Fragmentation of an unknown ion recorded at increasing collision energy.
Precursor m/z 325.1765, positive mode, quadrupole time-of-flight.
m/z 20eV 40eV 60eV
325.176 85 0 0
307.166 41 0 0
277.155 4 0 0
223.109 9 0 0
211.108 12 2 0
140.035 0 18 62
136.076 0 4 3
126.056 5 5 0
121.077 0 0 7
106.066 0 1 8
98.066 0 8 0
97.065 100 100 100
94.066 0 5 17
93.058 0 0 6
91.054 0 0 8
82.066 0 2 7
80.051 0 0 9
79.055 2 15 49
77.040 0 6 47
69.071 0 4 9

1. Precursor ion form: [M+H]+
2. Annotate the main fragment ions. 307.166 C16H23N2O4+, 211.108 C10H15N2O3+, 140.035 C6H6NO3+, 97.065 C6H9O+, 94.066 C6H8N+, 79.055 C6H7+, 77.040 C6H5+
3. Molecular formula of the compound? C16H24N2O5
4. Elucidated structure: COCc1cc(C(=O)N2CC(C)(C)OC3(CCCOC3)C2)no1
5. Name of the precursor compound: 4-[5-(methoxymethyl)-1,2-oxazole-3-carbonyl]-2,2-dimethyl-1,8-dioxa-4-azaspiro[5.5]undecane
